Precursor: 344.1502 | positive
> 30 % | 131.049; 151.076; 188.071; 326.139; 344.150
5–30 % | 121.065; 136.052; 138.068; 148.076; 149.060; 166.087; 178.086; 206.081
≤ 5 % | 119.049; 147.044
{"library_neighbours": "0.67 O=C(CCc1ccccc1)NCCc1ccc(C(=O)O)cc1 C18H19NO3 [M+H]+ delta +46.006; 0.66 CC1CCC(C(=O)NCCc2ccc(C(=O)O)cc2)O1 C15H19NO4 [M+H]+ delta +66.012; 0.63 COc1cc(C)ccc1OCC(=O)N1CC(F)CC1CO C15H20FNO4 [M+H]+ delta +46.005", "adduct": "[M+H]+", "formula": "C19H21NO5", "fragments": "326.139 C19H20NO4+; 188.071 C11H10NO2+; 131.049 C9H7O+", "smiles": "COc1cc(C)ccc1OCC(=O)NCCc1ccc(C(=O)O)cc1", "instrument": "Bruker timsTOF Pro 2", "collision_energy": "20 eV", "ccs": "178.2"}
